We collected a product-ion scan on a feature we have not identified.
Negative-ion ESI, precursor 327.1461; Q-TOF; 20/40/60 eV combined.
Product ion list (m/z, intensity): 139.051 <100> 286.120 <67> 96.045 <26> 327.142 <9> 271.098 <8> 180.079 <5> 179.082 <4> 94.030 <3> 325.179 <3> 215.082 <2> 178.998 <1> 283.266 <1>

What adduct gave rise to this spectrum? [M-H]-
Neutral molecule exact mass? 328.1535
Composition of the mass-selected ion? C17H19N4O3-
Annotate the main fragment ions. 286.120 C15H16N3O3-, 139.051 C6H7N2O2-, 96.045 C5H6NO-
What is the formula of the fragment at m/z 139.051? C6H7N2O2-
What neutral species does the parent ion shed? C2H3N (acetonitrile) to 286.120
What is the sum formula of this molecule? C17H20N4O3
Note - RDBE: 10
Functional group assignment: urea, pyridine
Can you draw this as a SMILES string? Cc1noc(C2CC2)c1NC(=O)NC1CCOC1c1ccncc1
